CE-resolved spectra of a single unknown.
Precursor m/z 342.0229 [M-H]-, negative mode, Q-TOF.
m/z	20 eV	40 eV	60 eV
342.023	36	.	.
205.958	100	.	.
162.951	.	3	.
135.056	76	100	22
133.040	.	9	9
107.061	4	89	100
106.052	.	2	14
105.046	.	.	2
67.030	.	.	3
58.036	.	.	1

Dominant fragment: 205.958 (C7H3Cl2FNO-) at low energy, 107.061 (C6H7N2-) at high energy.
{"fragments": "205.958 C7H3Cl2FNO-; 135.056 C7H7N2O-; 107.061 C6H7N2-; 106.052 C6H6N2-", "formula": "C14H12Cl2FN3O2", "smiles": "O=C(NC1(c2ncc[nH]2)CCOC1)c1cc(F)c(Cl)cc1Cl"}
